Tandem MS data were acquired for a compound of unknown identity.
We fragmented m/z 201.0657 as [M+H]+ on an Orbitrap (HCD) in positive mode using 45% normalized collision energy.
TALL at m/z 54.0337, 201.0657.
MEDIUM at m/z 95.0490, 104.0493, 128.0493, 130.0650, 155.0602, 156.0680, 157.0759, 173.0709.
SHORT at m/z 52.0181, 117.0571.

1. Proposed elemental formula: C11H8N2O2
2. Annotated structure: O=C(O)c1cnnc(-c2ccccc2)c1
3. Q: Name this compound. 6-phenylpyridazine-4-carboxylic acid
